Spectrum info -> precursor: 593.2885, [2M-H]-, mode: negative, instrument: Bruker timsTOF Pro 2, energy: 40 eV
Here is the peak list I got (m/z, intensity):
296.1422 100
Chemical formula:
C17H19N3O2
What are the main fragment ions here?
296.1422 C17H18N3O2-
